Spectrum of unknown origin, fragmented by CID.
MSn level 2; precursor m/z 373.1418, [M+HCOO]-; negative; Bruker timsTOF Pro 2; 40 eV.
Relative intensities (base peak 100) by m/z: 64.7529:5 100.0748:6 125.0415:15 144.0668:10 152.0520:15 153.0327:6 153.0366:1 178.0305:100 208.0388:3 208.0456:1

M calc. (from [M+HCOO]-): 373.1418 - 44.9982 = 328.1436 Da
Formula: C15H21FN2O5, +0.4 ppm, RDBE 6 (one of 50 candidates at 10 ppm).
The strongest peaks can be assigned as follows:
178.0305 C9H5FNO2-, loss of C7H17NO5
152.0520 C8H7FNO-, loss of C8H15NO6
144.0668 C6H10NO3-, loss of C10H12FNO4
125.0415 C7H6FO-, loss of C9H16N2O6
100.0748 C5H10NO-, loss of C11H12FNO6
The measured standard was 1-[(6-fluoro-2,4-dihydro-1,3-benzodioxin-8-yl)methyl]-3-(1-hydroxy-4-methoxybutan-2-yl)urea (C15H21FN2O5), SMILES COCCC(CO)NC(=O)NCc1cc(F)cc2c1OCOC2.
